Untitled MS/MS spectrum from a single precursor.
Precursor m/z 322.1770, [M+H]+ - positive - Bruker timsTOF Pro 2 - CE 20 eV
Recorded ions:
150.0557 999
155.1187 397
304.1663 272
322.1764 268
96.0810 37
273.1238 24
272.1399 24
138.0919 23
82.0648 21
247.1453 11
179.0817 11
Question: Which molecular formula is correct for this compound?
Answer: C16H23N3O4
Question: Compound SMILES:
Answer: CNC(=O)CC1(O)CCCN(C(=O)c2ccc(C)nc2OC)C1
